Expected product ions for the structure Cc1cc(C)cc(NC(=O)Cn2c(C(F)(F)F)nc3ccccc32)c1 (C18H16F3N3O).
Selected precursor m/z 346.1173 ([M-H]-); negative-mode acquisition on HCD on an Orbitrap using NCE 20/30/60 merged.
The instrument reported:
m/z               RelativeIntensity assignment
-----------------------------------------------------
68.9952           31                CF3-
147.0563          2
185.0324          100               C8H4F3N2-
199.0484          6                 C9H6F3N2-
217.0592          6
346.1174          51                C18H15F3N3O-
